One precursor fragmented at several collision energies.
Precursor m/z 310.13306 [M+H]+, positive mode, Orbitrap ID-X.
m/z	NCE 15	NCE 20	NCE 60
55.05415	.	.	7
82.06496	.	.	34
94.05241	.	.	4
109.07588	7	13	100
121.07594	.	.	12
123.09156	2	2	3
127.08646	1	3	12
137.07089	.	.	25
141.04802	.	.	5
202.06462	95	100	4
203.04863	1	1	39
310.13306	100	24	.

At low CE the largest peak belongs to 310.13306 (C13H20N5O2S+); by high CE, 109.07588 (C6H9N2+) is largest.
What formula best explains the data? C13H19N5O2S
Which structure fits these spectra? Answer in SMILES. CCc1cc(CNS(=O)(=O)c2cn3c(n2)CCCC3)[nH]n1
Compound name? N-[(3-ethyl-1H-pyrazol-5-yl)methyl]-5H,6H,7H,8H-imidazo[1,2-a]pyridine-2-sulfonamide
